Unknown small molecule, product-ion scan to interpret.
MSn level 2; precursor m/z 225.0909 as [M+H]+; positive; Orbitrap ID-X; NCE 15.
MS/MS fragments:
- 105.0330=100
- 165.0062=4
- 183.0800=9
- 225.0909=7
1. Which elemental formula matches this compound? C15H12O2
2. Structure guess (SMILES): O=C(C=Cc1ccccc1O)c1ccccc1
3. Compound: 2-Hydroxychalcone
